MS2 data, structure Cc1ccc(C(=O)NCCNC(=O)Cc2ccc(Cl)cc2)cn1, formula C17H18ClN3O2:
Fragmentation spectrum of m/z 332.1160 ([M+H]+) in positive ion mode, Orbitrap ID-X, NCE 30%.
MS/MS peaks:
# strong
120.0442 [C7H6NO+]; 163.0864 [C9H11N2O+]
# medium
162.1024 [C9H12N3+]; 180.1129 [C9H14N3O+]; 195.0681 [C10H12ClN2+]; 196.0523 [C10H11ClNO+]; 332.1153 [C17H19ClN3O2+]
# weak
44.0494 [C2H6N+]; 92.0494 [C6H6N+]; 125.0151 [C7H6Cl+]
